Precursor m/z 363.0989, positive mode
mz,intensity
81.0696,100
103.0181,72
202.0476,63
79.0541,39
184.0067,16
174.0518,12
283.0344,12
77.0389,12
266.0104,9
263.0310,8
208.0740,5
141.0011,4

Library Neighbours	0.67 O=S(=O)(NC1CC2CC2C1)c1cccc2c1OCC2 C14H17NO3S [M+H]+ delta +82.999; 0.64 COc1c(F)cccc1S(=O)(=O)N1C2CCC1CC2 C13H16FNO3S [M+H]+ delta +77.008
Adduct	[M+H-H2O]+
Formula	C15H19F3N2O4S
Smiles	O=C(NCC(F)(F)F)c1ccc(S(=O)(=O)NC2CCC(O)CC2)cc1
Name	4-[(4-hydroxycyclohexyl)sulfamoyl]-N-(2,2,2-trifluoroethyl)benzamide
Instrument	Bruker timsTOF Pro 2
Collision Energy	40 eV
Ccs	182.4
